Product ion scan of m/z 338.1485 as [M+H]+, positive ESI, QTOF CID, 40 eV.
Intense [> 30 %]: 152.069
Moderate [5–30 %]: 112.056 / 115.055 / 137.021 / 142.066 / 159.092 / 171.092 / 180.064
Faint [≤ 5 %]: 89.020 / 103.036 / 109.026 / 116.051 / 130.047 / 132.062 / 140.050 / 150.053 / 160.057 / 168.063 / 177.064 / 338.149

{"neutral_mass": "337.1402", "candidate_formulas": "C17H18F3N3O (+3.0 ppm), C14H22F3N3OS (-7.0 ppm), C17H24ClN3S (+9.7 ppm); 48 CHNOPSFCl formulas within 10 ppm", "formula": "C17H18F3N3O", "precursor_ion": "C17H19F3N3O+", "fragments": "180.064 C7H9F3NO+; 152.069 C6H9F3N+; 142.066 C7H9FNO+", "groups": "amide, tertiary amine, nitrile, benzene ring, pyrrolidine, trifluoromethyl", "smiles": "CN1CC(C(=O)NC2(c3cccc(C#N)c3)CC2)C(C(F)(F)F)C1", "name": "(3S,4S)-N-[1-(3-cyanophenyl)cyclopropyl]-1-methyl-4-(trifluoromethyl)pyrrolidine-3-carboxamide"}
